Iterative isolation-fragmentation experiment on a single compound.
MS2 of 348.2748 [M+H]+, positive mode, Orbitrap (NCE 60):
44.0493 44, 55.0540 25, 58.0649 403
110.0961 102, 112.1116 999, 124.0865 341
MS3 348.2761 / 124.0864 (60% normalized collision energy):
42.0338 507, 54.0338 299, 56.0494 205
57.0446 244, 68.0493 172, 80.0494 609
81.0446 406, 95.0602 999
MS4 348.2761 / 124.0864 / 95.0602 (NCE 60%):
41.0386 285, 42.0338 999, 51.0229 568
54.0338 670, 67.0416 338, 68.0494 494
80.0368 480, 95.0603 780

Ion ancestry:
C19H34N5O+, minus C13H24N2O gives C6H10N3+, minus CH3N gives C5H7N2+
1. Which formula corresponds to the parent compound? C19H33N5O
2. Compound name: 2-{3-[(azepan-1-yl)methyl]piperidin-1-yl}-N-(1,3-dimethyl-1H-pyrazol-5-yl)acetamide
3. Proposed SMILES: Cc1cc(NC(=O)CN2CCCC(CN3CCCCCC3)C2)n(C)n1
